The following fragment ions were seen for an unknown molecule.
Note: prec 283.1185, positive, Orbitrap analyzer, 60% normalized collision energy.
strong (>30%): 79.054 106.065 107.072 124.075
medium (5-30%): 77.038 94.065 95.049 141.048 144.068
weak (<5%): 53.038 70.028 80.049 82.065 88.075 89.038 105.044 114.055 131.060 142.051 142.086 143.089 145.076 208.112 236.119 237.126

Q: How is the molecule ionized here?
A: [M+H]+
Q: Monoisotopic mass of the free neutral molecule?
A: 282.1117
Q: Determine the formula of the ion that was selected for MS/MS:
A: C15H15N4O2+
Q: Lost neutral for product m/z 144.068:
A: C6H7N2O2
Q: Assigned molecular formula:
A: C15H14N4O2
Q: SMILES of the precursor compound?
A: c1(C)nn(Cc2cccc(C)n2)c2cccc([N+](=O)[O-])c12
